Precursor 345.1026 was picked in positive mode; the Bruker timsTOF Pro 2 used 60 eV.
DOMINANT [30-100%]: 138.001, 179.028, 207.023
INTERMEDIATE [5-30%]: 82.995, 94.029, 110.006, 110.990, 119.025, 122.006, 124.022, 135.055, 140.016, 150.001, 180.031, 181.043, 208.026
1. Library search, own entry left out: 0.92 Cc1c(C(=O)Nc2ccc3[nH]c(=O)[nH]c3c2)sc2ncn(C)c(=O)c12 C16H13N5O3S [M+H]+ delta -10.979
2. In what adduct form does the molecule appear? [M+H]+
3. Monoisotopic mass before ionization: 344.0943
4. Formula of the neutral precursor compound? C16H16N4O3S
5. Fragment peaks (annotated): 207.023 C9H7N2O2S+; 181.043 C8H9N2OS+; 179.028 C8H7N2OS+; 135.055 C7H7N2O+; 94.029 C5H4NO+
6. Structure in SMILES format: CCOc1cccc(NC(=O)c2sc3ncn(C)c(=O)c3c2C)n1
